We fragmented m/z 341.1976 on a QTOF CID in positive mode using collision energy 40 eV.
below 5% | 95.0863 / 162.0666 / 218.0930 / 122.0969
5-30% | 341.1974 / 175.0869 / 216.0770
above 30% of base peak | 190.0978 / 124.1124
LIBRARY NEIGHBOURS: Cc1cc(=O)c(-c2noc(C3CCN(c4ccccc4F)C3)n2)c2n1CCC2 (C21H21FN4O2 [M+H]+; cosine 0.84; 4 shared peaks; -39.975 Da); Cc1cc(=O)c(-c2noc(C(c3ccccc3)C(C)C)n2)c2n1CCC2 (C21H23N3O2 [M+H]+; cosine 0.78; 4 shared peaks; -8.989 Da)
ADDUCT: [M+H]+
CANDIDATE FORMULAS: C19H24N4O2 (+1.2 ppm), C16H25FN4O3 (-2.2 ppm), C18H29ClN2O2 (-4.2 ppm), C12H29FN6S2 (+7.1 ppm), C19H29FO2S (+9.1 ppm); 38 CHNOPSFCl formulas within 10 ppm
FORMULA: C19H24N4O2
GROUPS: secondary amine, pyridine, pyrrolidine
SMILES: Cc1cc(=O)c(-c2noc(C34CCCCC3NCC4)n2)c2n1CCC2
NAME: rac-8-{5-[(3aR,7aS)-octahydro-1H-indol-3a-yl]-1,2,4-oxadiazol-3-yl}-5-methyl-1,2,3,7-tetrahydroindolizin-7-one
